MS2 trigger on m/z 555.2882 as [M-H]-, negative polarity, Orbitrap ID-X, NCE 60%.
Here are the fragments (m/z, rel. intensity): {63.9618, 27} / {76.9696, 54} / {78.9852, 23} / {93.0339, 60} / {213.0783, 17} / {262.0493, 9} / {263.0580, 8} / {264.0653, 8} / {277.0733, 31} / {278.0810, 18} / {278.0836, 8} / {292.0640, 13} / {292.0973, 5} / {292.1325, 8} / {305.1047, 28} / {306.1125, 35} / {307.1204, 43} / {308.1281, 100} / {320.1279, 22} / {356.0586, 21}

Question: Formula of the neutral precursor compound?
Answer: C31H44N2O5S
Question: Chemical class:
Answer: Organic oxygen compounds > Organooxygen compounds > Carbonyl compounds
Question: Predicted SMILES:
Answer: CCCCc1oc2ccc(NS(C)(=O)=O)cc2c1C(=O)c1ccc(OCCCN(CCCC)CCCC)cc1
Question: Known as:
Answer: Dronedarone
